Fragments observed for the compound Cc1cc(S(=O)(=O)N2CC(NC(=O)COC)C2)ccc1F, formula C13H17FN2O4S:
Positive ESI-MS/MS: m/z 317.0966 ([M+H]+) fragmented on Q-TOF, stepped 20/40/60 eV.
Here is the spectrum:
**Dominant, over 30%** 109.0455, 173.0077, 317.0974
**Intermediate, 5 to 30%** 83.0295, 137.0514, 202.0343, 228.0495
**Minor, up to 5%** 157.0128
